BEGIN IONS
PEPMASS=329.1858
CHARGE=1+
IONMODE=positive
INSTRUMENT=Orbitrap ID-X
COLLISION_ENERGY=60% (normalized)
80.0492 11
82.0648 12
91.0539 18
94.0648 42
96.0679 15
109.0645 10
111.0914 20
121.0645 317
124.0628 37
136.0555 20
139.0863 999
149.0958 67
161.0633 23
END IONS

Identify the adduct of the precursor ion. [M+H]+. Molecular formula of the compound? C19H24N2O3. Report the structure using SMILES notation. CCC(CC(=O)Nc1c(C)ccn(C)c1=O)c1ccc(OC)cc1.
